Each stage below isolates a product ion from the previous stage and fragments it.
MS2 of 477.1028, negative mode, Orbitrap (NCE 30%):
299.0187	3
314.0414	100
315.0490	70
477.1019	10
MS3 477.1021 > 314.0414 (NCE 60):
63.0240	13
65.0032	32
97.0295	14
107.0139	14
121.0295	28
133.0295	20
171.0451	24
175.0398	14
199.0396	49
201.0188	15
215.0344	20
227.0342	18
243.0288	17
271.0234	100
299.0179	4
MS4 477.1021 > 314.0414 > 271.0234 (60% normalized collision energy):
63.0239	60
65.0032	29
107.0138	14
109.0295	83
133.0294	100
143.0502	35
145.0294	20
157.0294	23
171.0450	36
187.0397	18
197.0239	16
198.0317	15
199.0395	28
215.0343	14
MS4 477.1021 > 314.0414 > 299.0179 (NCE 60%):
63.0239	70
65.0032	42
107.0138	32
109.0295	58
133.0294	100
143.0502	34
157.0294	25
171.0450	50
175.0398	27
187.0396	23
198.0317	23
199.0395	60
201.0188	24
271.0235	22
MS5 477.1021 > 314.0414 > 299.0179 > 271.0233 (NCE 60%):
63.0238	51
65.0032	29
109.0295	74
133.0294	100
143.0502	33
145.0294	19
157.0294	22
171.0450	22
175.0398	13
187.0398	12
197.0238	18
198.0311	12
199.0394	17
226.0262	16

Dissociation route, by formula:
C22H21O12- -(C6H11O5)-> C16H10O7- -(C2H3O)-> C14H7O6-
C22H21O12- -(C6H11O5)-> C16H10O7- -(CH3)-> C15H7O7- -(CO)-> C14H7O6-
1. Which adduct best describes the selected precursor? [M-H]-
2. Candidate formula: C22H22O12
3. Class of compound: Flavonoids / Flavonoid glycosides
4. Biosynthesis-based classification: Shikimates and Phenylpropanoids > Flavonoids > Flavonols
5. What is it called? Rhamnetin 3-O-
6. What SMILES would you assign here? COc1cc(O)c2c(=O)c(OC3OC(CO)C(O)C(O)C3O)c(-c3ccc(O)c(O)c3)oc2c1
